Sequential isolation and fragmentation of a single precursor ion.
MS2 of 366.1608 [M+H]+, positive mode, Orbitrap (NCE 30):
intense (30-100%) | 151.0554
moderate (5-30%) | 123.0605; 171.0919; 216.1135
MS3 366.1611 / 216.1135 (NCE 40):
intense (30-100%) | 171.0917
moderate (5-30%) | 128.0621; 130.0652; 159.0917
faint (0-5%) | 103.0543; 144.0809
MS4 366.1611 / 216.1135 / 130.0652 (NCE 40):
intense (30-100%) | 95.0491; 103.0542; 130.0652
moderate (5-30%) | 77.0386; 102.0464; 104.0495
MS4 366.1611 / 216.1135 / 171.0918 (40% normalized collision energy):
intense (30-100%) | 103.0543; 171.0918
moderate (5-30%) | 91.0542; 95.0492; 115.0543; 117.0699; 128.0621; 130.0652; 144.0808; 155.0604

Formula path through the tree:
C21H21FN3O2+, minus C9H7FO gives C12H14N3O+, minus C3H6N2O gives C9H8N+
C21H21FN3O2+, minus C9H7FO gives C12H14N3O+, minus CH3NO gives C11H11N2+
Anyone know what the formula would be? C21H20FN3O2
What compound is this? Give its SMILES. Cc1nn(CC(=O)NC2CCOc3ccc(F)cc32)cc1-c1ccccc1
